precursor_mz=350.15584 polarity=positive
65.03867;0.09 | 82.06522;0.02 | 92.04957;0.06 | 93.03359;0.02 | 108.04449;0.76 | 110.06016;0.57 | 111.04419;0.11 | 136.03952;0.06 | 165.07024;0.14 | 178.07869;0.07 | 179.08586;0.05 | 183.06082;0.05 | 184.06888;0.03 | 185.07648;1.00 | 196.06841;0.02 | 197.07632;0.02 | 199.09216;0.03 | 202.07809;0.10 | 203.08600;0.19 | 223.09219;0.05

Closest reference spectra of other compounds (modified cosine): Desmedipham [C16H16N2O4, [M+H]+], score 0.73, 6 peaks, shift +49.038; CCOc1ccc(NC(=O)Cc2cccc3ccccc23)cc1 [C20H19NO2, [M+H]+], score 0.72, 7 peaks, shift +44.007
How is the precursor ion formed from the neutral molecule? [M+H]+
Monoisotopic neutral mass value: 349.1478
Formula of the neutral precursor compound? C22H20FNO2
Name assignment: CMPD1
Report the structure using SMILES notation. O=C(CCCc1ccc(-c2ccccc2F)cc1)Nc1ccc(O)cc1
Which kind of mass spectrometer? Orbitrap ID-X
Which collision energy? NCE 60%
